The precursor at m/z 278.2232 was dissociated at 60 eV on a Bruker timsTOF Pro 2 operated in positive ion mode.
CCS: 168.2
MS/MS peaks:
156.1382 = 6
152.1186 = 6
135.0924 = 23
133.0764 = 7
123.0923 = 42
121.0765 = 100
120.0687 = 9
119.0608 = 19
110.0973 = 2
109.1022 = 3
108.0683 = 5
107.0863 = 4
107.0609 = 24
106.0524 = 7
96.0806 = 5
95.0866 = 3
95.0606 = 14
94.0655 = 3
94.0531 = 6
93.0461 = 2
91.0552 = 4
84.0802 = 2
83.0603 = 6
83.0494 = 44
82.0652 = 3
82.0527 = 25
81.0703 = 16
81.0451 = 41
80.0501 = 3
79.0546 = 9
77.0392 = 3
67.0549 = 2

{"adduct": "[M+H]+", "formula": "C16H27N3O", "name": "({5H,6H,7H,8H-imidazo[1,2-a]pyridin-6-yl}methyl)[1-(oxan-4-yl)propan-2-yl]amine", "smiles": "CC(CC1CCOCC1)NCC1CCc2nccn2C1"}
